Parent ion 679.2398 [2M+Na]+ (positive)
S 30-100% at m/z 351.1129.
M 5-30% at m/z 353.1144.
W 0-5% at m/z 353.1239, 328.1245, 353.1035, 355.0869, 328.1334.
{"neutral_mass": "328.1245", "formula": "C18H20N2O2S", "instrument": "Bruker timsTOF Pro 2", "collision_energy": "20 eV", "ccs": "255.5"}
